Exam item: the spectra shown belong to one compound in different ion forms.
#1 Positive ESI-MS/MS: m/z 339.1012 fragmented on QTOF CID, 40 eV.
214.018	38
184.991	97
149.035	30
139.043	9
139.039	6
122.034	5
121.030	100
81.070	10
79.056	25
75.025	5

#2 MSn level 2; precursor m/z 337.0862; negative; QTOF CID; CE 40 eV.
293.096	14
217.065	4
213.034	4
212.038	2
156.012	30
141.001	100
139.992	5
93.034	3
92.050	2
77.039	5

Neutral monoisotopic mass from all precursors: 338.0939 from 339.1012 as [M+H]+, 338.0935 from 337.0862 as [M-H]-.
1. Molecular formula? C15H18N2O5S
2. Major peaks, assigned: from the [M-H]- precursor, 293.096 C14H17N2O3S-, 156.012 C6H6NO2S-, 141.001 C6H5O2S-, 139.992 C6H4O2S-, 77.039 C6H5-
3. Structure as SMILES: O=C(O)c1ccc(S(=O)(=O)NCC(=O)N2CCC3CC3C2)cc1
4. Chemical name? 4-[(2-{3-azabicyclo[4.1.0]heptan-3-yl}-2-oxoethyl)sulfamoyl]benzoic acid
